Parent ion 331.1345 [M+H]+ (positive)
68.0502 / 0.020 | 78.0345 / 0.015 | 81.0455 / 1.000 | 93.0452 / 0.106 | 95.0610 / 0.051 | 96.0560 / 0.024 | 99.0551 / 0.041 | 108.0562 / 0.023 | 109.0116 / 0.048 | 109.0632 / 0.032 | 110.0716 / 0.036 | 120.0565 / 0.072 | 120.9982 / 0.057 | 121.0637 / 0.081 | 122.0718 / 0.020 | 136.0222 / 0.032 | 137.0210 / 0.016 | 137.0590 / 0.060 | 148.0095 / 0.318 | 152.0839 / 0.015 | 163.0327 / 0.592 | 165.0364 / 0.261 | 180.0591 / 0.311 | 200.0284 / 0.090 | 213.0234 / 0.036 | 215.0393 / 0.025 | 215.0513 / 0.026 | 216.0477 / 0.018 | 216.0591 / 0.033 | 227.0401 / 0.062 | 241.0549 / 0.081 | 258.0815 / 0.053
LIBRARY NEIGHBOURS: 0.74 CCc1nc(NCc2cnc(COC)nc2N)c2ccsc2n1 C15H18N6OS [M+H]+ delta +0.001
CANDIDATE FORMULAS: C10H13F3N10 (-1.4 ppm), C12H27O6PS (+1.9 ppm), C15H18N6OS (+2.9 ppm), C17H19ClN4O (+7.5 ppm), C19H20ClFN2 (-8.1 ppm); 62 CHNOPSFCl formulas within 10 ppm
FORMULA: C15H18N6OS
NAME: 5-[({6-ethylthieno[2,3-d]pyrimidin-4-yl}amino)methyl]-2-(methoxymethyl)pyrimidin-4-amine
SMILES: N(Cc1cnc(COC)nc1N)c1ncnc2sc(CC)cc12
INSTRUMENT: Bruker timsTOF Pro 2
COLLISION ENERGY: 60 eV
CCS: 182.9
